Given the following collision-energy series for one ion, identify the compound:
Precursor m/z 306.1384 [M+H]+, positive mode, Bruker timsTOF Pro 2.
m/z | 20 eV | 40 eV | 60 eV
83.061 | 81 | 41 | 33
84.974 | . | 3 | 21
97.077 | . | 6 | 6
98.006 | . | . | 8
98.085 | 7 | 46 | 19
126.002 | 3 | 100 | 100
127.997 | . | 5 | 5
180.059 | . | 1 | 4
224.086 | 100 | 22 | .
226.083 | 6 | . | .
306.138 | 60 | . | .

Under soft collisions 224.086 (C10H14N3OS+) leads; under hard collisions 126.002 (C5H4NOS+) leads.
{"fragments": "224.086 C10H14N3OS+; 126.002 C5H4NOS+; 98.085 C5H10N2+; 83.061 C4H7N2+", "formula": "C14H19N5OS", "smiles": "Cc1nscc1C(=O)N1CCN(C)C(c2nccn2C)C1"}
